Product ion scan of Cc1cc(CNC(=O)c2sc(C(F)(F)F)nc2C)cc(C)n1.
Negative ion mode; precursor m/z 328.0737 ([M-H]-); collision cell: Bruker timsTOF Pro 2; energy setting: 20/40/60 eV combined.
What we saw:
M/Z: 70.996,161.072,165.995,328.073
Rel. Int.: 32,6,100,4
annotation: -,C9H9N2O-,C5H3F3NS-,C14H13F3N3OS-
